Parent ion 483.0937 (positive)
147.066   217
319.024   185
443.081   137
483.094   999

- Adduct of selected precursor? [M+H]+
- Suggest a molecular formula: C23H14ClF3N6O
- Assign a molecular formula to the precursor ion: C23H15ClF3N6O+
- Fragment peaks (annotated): 443.081 C23H13ClFN6O+, 319.024 C16H7ClF3N2+, 147.066 C7H7N4+
- Notes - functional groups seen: benzene ring; pyridine; pyrimidine; trifluoromethyl; aryl chloride
- Translate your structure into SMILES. [O-][n+]1cccc(-c2nc3c(Cl)cccc3cc2C(Nc2ncnc3cccnc23)C(F)(F)F)c1
- Name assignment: Seletalisib
- Instrument: Orbitrap ID-X
- Energy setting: 20% (normalized)
